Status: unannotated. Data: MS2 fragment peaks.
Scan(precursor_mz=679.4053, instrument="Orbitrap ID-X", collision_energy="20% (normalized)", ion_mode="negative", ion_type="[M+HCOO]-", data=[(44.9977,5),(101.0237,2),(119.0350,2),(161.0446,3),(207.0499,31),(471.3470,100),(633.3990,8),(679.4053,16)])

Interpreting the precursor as [M+HCOO]- gives M = 679.4053 - 44.9982, i.e. 634.4071 Da.
A 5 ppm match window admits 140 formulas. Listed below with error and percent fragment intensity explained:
C35H53F3N4O3 +0.2 ppm, 100%
C33H50N10O3 +0.6 ppm, 100%
C36H58O9 -1.6 ppm, 100%
Tied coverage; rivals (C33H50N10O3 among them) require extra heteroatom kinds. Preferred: C36H58O9, -1.6 ppm, RDBE 8.
So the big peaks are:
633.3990 C36H57O9-, loss of formic acid from the adduct (CH2O2)
471.3470 C30H47O4-, loss of C7H12O7
207.0499 C7H11O7-, loss of C30H48O4
44.9977 CHO2-, loss of C36H58O9
Here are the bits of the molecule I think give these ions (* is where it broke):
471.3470 *OC(=O)C12CCC(C)(C)CC1C1=CCC3C4(C)CCC(O)C(C)(CO)C4CCC3(C)C1(C)CC2
207.0499 *C(=O)OC1OC(CO)C(O)C(O)C1O
How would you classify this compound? Lipids and lipid-like molecules > Prenol lipids
Formula C36H58O9 - structure CC1(C)CCC2(C(=O)OC3OC(CO)C(O)C(O)C3O)CCC3(C)C(=CCC4C5(C)CCC(O)C(C)(CO)C5CCC43C)C2C1.
